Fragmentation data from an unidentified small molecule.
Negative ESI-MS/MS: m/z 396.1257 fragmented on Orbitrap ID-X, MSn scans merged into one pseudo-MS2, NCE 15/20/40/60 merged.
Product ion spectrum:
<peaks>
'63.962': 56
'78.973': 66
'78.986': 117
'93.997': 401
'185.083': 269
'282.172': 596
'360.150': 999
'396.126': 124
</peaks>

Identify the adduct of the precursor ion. [M+Cl]-. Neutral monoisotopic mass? 361.1572. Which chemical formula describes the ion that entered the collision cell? C17H23ClN5O2S-. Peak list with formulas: 360.150 C17H22N5O2S-; 282.172 C16H20N5-; 93.997 CH4NO2S-. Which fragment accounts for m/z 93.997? CH4NO2S-. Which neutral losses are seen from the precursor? ClH (hydrogen chloride) to 360.150. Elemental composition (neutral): C17H23N5O2S. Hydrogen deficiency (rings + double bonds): 9. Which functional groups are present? sulfonamide; pyridine; pyrimidine. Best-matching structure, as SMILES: Cc1nc(NC2CCCC2CNS(C)(=O)=O)cc(-c2ccccn2)n1.
